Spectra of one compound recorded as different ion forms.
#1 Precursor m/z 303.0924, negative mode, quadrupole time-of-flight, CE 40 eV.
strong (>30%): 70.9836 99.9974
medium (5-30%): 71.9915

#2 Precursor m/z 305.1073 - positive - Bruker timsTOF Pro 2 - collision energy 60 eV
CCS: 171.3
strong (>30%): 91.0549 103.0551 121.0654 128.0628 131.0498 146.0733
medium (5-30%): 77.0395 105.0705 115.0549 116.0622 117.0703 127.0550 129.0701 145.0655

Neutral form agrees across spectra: 304.0997 from 303.0924 as [M-H]-; 304.1000 from 305.1073 as [M+H]+.
Question: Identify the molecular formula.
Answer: C14H16N4O2S
Question: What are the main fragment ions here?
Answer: from the [M-H]- precursor, 99.9974 C2H2N3S-
Question: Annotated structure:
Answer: COc1ccc(C(NC(=O)Nc2cnns2)C2CC2)cc1
